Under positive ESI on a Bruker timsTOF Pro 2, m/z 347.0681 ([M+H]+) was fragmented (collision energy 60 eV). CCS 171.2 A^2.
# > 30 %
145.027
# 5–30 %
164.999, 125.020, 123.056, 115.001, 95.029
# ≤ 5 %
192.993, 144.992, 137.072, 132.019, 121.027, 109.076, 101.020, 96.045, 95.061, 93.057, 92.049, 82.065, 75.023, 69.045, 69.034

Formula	C14H13F3N2O3S
Smiles	Cc1noc(C2CC2)c1NS(=O)(=O)c1cccc(C(F)(F)F)c1
